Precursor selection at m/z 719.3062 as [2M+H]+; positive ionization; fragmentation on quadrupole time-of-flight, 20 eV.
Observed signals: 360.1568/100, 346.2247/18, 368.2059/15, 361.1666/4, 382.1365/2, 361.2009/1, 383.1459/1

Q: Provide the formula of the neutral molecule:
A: C18H21N3O5
Q: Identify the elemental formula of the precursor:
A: C36H43N6O10+
Q: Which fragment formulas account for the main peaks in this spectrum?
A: 360.1568 C18H22N3O5+
